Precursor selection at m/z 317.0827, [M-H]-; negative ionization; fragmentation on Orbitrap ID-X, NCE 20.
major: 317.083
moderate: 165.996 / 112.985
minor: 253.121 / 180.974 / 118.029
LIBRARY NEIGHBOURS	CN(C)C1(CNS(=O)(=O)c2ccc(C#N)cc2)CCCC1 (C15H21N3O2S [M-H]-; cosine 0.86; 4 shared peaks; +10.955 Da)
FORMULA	C13H14N6O2S
SMILES	n1nnc2n1CCC(NS(=O)(=O)c1ccc(C#N)cc1)CC2
NAME	4-cyano-N-{5H,6H,7H,8H,9H-[1,2,3,4]tetrazolo[1,5-a]azepin-7-yl}benzene-1-sulfonamide
